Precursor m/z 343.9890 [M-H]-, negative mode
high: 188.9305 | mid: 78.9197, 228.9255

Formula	C11H12BrN3O5
Precursor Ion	C11H11BrN3O5-
Fragments	228.9255 C6H2BrN2O3-, 188.9305 C4H2BrN2O2-, 78.9197 Br-
Groups	carboxylic acid, amide, pyrrolidine, pyrimidine, aryl bromide
Smiles	O=C(O)C1CCCN1C(=O)Cn1cc(Br)c(=O)[nH]c1=O
Instrument	Bruker timsTOF Pro 2
Collision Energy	40 eV
Ccs	167.0
